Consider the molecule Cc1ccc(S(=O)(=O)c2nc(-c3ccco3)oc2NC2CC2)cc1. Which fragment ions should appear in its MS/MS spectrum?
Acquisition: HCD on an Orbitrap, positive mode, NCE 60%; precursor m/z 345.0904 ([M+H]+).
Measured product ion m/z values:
strong (>30%): 95.0123 139.0208 [C7H7OS+]
medium (5-30%): 67.0538 68.0491 69.0569 80.0490 91.0538 [C7H7+] 95.0487 95.0599 [C5H7N2+] 106.0283 [C6H4NO+] 111.0259 [C6H7S+] 123.0258 134.0232 [C7H4NO2+]
weak (<5%): 44.9791 153.0568 161.0704 [C9H9N2O+]
